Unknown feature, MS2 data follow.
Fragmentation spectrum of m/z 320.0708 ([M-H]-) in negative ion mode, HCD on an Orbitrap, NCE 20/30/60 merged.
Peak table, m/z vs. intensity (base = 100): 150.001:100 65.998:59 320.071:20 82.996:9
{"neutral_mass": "321.0783", "fragments": "150.001 C7H4NOS-, 82.996 C4H3S-, 65.998 C3NO-", "formula": "C14H15N3O4S", "groups": "amide; alcohol; piperidine; thiophene", "smiles": "NC(=O)C1(O)CCN(C(=O)c2cc(-c3cccs3)on2)CC1"}
